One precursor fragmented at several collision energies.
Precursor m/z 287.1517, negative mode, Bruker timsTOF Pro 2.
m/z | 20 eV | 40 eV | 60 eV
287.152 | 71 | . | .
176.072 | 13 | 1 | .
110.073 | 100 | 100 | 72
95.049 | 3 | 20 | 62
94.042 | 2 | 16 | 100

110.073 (C5H8N3-) dominates at low energy and 94.042 (C4H4N3-) at high energy.
Which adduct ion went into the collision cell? [M-H]-
Determine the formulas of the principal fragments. 176.072 C10H10NO2-; 110.073 C5H8N3-; 95.049 C6H7O-; 94.042 C4H4N3-
Deduce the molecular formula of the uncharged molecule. C15H20N4O2
Elucidated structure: Oc1c(C)cccc1C(=O)NCCn1cnnc1C(C)C
Compound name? 2-hydroxy-3-methyl-N-{2-[3-(propan-2-yl)-4H-1,2,4-triazol-4-yl]ethyl}benzamide
